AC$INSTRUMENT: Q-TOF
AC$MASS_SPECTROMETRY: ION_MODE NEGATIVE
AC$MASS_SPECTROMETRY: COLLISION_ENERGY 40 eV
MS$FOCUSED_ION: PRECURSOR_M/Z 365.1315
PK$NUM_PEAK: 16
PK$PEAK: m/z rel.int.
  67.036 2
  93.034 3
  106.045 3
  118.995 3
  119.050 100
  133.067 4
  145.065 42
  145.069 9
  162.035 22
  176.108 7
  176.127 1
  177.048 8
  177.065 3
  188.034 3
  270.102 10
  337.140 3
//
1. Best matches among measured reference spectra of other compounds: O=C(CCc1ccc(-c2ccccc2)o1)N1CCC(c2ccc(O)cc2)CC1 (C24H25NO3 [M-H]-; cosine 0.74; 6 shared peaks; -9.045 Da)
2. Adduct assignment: [M-H]-
3. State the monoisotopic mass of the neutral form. 366.1380
4. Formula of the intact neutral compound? C21H19FN2O3
5. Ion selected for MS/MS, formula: C21H18FN2O3-
6. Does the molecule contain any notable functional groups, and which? amide; phenol; benzene ring; piperidine; aryl fluoride
7. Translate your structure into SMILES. O=C(c1cc(-c2cccc(F)c2)no1)N1CCC(c2ccc(O)cc2)CC1
